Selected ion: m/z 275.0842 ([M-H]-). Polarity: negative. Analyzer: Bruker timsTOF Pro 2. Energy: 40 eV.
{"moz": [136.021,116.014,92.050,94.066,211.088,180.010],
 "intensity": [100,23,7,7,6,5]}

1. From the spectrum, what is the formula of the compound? C14H13FN2O3
2. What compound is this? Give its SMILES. N#CC1(C(=O)Nc2ccc(C(=O)O)cc2F)CCCC1
3. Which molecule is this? 4-(1-cyanocyclopentaneamido)-3-fluorobenzoic acid
